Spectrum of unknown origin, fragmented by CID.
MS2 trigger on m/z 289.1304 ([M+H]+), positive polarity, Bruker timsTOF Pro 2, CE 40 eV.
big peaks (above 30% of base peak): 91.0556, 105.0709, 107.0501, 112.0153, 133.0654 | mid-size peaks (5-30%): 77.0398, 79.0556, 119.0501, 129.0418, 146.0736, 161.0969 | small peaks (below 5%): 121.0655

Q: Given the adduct [M+H]+, what is the neutral mass? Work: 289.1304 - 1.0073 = 288.1231 Da.
There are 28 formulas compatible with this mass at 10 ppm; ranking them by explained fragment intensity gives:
C11H17FN4O4 -0.9 ppm, 100%
C14H16N4O3 +3.1 ppm, 100%
C12H18F2N4S +3.8 ppm, 100%
Tie-break: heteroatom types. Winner C14H16N4O3 (+3.1 ppm, RDBE 9); runner-up C11H17FN4O4 needs more element kinds.
Given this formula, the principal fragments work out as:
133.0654 C9H9O+, loss of C5H8N4O2
112.0153 C3H2N3O2+, loss of C11H15NO
107.0501 C7H7O+, loss of C7H10N4O2
105.0709 C8H9+, loss of C6H8N4O3
91.0556 C7H7+, loss of C7H10N4O3; benzyl/tropylium
Identified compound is N-[(2-cyclobutoxyphenyl)methyl]-5-oxo-2,5-dihydro-1H-1,2,4-triazole-3-carboxamide; C14H16N4O3; C1(Oc2ccccc2CNC(=O)c2nc(=O)[nH][nH]2)CCC1
